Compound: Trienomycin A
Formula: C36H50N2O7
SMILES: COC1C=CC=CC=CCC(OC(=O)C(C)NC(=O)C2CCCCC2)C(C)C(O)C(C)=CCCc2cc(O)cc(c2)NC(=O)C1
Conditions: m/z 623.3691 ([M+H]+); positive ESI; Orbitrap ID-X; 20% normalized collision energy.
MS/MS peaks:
Big peaks (> 30 %): m/z 374.212 [C25H28NO2+] 406.238 [C26H32NO3+]
Mid-size peaks (5–30 %): m/z 148.076 [C9H10NO+] 200.128 [C10H18NO3+] 258.112 346.217 [C24H28NO+] 392.222 [C25H30NO3+]
Small peaks (≤ 5 %): m/z 176.107 187.112 202.086 334.180 356.201 [C25H26NO+]
